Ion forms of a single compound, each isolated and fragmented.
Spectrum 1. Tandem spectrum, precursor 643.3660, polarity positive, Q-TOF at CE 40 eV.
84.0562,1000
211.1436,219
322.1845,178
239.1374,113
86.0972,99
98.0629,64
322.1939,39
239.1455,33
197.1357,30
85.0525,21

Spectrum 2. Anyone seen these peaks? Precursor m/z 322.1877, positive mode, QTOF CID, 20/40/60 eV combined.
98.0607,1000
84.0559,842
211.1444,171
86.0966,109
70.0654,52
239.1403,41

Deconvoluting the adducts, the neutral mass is 321.1794 from 643.3660 as [2M+H]+; 321.1804 from 322.1877 as [M+H]+.
Formula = C15H23N5O3
Fragments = from the [M+H]+ precursor, 211.1444 C11H19N2O2+, 98.0607 C5H8NO+, 86.0966 C5H12N+, 84.0559 C3H6N3+, 70.0654 C4H8N+
Smiles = CC(C)CC(NC(=O)C1CCC(=O)N1C)C(=O)Nc1cc[nH]n1
